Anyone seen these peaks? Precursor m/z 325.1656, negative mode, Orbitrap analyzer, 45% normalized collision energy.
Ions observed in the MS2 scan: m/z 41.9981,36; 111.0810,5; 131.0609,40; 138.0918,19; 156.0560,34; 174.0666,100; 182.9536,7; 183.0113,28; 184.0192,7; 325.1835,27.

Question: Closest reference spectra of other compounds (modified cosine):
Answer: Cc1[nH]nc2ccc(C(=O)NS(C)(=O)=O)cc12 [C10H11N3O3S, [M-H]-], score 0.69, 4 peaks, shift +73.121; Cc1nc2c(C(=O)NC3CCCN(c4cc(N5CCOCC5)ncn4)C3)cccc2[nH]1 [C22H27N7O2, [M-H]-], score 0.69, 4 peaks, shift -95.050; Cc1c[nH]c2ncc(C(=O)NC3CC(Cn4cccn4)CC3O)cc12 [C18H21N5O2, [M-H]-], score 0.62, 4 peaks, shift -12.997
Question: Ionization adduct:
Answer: [M-H]-
Question: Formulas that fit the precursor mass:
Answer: C17H26O6 (-0.2 ppm), C18H27FO2S (+4.0 ppm), C18H22N4O2 (-4.3 ppm), C9H24FN8O2P (-4.6 ppm); 18 CHNOPSFCl formulas within 5 ppm
Question: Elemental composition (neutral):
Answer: C18H22N4O2
Question: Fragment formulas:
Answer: 174.0666 C9H8N3O-, 156.0560 C9H6N3-, 138.0918 C8H12NO-, 131.0609 C8H7N2-, 41.9981 CNO-
